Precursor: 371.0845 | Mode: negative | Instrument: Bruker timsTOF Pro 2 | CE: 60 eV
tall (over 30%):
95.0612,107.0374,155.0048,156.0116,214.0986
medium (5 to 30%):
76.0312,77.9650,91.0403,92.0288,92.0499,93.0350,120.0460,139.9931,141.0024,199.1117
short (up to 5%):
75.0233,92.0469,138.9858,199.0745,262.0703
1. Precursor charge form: [M-H]-
2. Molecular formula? C14H20N4O4S2
3. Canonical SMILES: Cc1nn(C)cc1CNS(=O)(=O)c1ccc(S(=O)(=O)N(C)C)cc1
